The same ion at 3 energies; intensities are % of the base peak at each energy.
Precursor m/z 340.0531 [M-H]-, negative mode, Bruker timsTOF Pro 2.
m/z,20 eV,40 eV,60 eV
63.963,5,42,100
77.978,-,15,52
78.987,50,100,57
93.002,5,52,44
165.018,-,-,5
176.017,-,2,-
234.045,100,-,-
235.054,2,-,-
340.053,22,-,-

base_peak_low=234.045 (C11H9ClN3O-); base_peak_high=63.963 (O2S-)
fragments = 234.045 C11H9ClN3O-; 93.002 C2H5O2S-; 78.987 CH3O2S-; 77.978 CH2O2S-; 63.963 O2S-
formula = C14H16ClN3O3S
smiles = Cc1nn(-c2ccc(Cl)cc2)cc1C(=O)NCCS(C)(=O)=O
name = 1-(4-chlorophenyl)-N-(2-methanesulfonylethyl)-3-methyl-1H-pyrazole-4-carboxamide
